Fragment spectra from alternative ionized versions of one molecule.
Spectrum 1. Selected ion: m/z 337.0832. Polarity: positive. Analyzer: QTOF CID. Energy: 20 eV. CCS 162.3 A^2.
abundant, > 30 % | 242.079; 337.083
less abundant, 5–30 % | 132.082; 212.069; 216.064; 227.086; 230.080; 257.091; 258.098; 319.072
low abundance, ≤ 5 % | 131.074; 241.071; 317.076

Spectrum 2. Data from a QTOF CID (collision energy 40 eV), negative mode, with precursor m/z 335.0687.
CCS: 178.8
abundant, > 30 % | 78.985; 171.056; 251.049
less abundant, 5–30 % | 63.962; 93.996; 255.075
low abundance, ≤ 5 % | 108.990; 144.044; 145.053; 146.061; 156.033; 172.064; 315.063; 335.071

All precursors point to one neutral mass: 336.0759 from 337.0832 as [M+H]+, 336.0760 from 335.0687 as [M-H]-.
Formula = C13H15F3N2O3S
Fragments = from the [M+H]+ precursor, 319.072 C13H14F3N2O2S+, 258.098 C12H13F3N2O+, 257.091 C12H12F3N2O+, 242.079 C12H11F3NO+, 230.080 C11H11F3NO+
Smiles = CS(=O)(=O)N1CCc2c(cccc2NC(=O)CC(F)(F)F)C1
Name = 3,3,3-trifluoro-N-(2-methanesulfonyl-1,2,3,4-tetrahydroisoquinolin-5-yl)propanamide
